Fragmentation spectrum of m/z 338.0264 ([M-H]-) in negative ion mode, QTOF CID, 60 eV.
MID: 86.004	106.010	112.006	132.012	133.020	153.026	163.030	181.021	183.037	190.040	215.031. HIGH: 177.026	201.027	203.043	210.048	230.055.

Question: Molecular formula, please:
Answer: C13H8ClF2N5O2
Question: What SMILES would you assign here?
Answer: O=C(O)Cn1cc(C=C(Cl)c2nc3cc(F)c(F)cc3[nH]2)nn1
